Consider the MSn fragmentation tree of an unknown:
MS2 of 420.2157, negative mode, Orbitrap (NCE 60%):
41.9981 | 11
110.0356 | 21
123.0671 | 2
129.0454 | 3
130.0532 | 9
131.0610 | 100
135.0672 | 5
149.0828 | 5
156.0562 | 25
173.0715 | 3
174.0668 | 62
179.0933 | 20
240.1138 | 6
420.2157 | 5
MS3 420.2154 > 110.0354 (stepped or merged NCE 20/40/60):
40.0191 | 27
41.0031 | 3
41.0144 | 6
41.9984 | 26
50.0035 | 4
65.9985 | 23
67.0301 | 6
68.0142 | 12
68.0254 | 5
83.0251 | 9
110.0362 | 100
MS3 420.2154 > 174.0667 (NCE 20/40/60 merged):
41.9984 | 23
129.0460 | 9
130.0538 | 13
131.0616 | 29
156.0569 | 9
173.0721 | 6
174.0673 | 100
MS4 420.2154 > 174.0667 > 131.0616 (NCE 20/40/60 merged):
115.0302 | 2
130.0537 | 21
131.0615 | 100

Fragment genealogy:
C22H26N7O2- -(C13H18N4O)-> C9H8N3O- -(CHNO)-> C8H7N2-
Adduct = [M-H]-
Formula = C22H27N7O2
Smiles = [nH]1c(C)nc2c(C(=O)NC3CCCN(c4cc(N5CCOCC5)ncn4)C3)cccc12
